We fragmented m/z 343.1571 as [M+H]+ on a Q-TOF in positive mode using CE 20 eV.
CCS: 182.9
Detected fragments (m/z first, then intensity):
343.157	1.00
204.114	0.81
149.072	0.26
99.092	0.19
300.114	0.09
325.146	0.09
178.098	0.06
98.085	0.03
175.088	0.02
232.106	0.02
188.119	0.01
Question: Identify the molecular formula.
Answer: C18H19FN4O2
Question: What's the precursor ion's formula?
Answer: C18H20FN4O2+
Question: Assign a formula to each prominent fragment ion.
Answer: 325.146 C18H18FN4O+, 300.114 C16H15FN3O2+, 178.098 C9H12N3O+, 99.092 C5H11N2+
Question: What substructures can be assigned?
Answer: amide; tertiary amine; benzene ring; pyridine; piperazine; aryl fluoride
Question: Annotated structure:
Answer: O=C(CN1CCN(C(=O)c2ccccn2)CC1)Nc1ccc(F)cc1
